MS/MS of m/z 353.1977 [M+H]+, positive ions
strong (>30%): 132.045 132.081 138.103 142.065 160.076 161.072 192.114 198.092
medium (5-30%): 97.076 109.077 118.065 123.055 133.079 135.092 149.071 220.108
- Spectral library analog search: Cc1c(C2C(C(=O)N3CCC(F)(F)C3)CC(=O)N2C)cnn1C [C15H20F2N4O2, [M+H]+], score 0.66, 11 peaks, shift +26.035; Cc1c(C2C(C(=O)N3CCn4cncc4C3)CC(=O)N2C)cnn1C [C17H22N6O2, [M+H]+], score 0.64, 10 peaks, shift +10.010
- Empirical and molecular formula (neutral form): C20H24N4O2
- 2D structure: Cc1c(C2C(C(=O)N3CCCc4ccccc43)CC(=O)N2C)cnn1C
- Record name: (4S,5S)-5-(1,5-dimethyl-1H-pyrazol-4-yl)-1-methyl-4-(1,2,3,4-tetrahydroquinoline-1-carbonyl)pyrrolidin-2-one
- Instrument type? Bruker timsTOF Pro 2
- Which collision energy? 40 eV
- CCS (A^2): 192.2
